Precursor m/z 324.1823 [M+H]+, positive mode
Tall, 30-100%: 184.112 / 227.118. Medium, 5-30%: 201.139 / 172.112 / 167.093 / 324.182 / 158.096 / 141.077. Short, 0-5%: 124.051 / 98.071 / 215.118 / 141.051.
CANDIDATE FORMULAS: C15H30FNOS2 (-0.8 ppm), C18H21N5O (+1.3 ppm), C10H22F5N5O (+1.8 ppm), C17H26ClN3O (-4.4 ppm); 10 CHNOPSFCl formulas within 5 ppm
FORMULA: C18H21N5O
GROUPS: urea; benzene ring; piperidine; pyrazole
SMILES: CC1=Nc2ccccc2C12CCN(C(=O)Nc1cnn(C)c1)CC2
INSTRUMENT: Orbitrap ID-X
COLLISION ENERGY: NCE 20%
